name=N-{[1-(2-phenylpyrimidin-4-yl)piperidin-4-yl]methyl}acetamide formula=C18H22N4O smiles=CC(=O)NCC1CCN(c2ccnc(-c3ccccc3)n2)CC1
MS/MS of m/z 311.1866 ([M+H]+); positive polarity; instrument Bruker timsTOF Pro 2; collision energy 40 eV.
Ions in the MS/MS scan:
98.097 69 C6H12N+
130.066 34
155.061 67 C10H7N2+
156.069 89 C10H8N2+
172.088 167 C10H10N3+
184.088 313 C11H10N3+
185.095 212
196.088 41 C12H10N3+
197.097 46
198.103 137 C12H12N3+
210.103 51 C13H12N3+
224.119 107 C14H14N3+
238.134 77 C15H16N3+
240.149 38 C15H18N3+
250.135 22 C16H16N3+
252.150 596 C16H18N3+
269.176 279 C16H21N4+
311.187 999 C18H23N4O+
Collision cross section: 178.7
